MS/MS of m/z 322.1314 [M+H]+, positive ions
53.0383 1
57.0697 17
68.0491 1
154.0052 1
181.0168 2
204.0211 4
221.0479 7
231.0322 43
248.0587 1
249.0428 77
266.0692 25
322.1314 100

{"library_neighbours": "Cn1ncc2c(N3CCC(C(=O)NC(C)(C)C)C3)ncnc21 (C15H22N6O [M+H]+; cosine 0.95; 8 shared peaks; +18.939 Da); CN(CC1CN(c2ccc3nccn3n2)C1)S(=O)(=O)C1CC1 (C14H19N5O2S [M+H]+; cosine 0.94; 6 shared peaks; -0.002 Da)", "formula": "C16H20ClN3O2", "smiles": "CC(C)(C)NC(=O)C1CCN(c2nc3ccc(Cl)cc3o2)C1", "instrument": "Orbitrap ID-X", "collision_energy": "NCE 20/45/60 merged"}
